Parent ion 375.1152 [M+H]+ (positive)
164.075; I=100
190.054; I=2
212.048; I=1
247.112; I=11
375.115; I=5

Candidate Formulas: C13H22Cl2F2N4O2 (-2.3 ppm), C16H23ClN2O4S (+3.3 ppm), C13H27ClN2O4S2 (-5.8 ppm); 136 CHNOPSFCl formulas within 10 ppm
Formula: C16H23ClN2O4S
Smiles: CC(CNC(=O)N1CCS(=O)(=O)CCC1C)Oc1ccc(Cl)cc1
Instrument: Bruker timsTOF Pro 2
Collision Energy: 20 eV
Ccs: 186.8
